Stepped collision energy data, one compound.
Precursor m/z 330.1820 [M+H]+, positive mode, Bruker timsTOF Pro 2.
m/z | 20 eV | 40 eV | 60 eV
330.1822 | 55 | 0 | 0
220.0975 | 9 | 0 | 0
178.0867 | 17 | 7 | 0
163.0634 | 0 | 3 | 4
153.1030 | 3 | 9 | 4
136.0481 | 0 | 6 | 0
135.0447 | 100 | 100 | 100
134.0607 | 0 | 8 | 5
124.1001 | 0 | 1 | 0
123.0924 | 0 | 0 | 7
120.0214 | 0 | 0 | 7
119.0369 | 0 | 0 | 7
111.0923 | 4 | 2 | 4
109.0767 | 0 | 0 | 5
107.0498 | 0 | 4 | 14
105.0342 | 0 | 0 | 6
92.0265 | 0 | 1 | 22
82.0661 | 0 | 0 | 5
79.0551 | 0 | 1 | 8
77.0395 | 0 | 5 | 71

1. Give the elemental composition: C18H23N3O3
2. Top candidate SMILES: COc1ccccc1C(=O)N1CCOCC1c1c(C)nn(C)c1C
